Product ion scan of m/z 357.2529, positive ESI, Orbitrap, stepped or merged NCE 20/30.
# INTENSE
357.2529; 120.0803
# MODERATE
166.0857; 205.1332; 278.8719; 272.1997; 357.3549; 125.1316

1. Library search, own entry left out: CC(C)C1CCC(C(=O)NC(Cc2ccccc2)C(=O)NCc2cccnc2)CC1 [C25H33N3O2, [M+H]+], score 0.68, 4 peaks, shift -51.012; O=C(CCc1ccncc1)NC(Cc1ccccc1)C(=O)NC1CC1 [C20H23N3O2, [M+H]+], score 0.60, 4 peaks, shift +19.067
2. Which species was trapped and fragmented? [M+H-H2O]+
3. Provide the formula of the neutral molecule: C22H34N2O3
4. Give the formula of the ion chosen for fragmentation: C22H33N2O2+
5. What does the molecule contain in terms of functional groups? amide; alcohol; benzene ring
6. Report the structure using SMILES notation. CC(CO)NC(=O)C(Cc1ccccc1)NC(=O)C1CCC(C(C)C)CC1
